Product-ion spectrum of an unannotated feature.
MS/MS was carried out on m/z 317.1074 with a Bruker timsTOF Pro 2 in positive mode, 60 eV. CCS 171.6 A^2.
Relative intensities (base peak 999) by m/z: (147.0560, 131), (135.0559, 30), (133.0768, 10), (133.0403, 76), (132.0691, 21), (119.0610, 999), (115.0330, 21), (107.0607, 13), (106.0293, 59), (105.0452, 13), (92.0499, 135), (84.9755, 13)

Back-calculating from [M+H]+, 317.1074 - 1.0073 yields a neutral mass of 316.1001 Da.
62 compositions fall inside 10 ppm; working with C15H16N4O2S (+2.3 ppm; RDBE 10).
Working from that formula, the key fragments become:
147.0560 C8H7N2O+, loss of C7H10N2OS
133.0403 C7H5N2O+, loss of C8H12N2OS
119.0610 C7H7N2+, loss of C8H10N2O2S
92.0499 C6H6N+, loss of C9H11N3O2S
So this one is 5-(4-ethyl-1,2,3-thiadiazole-5-carbonyl)-3-methyl-2,3,4,5-tetrahydro-1H-1,5-benzodiazepin-2-one, C15H16N4O2S, with SMILES CCc1nnsc1C(=O)N1CC(C)C(=O)Nc2ccccc21.
Some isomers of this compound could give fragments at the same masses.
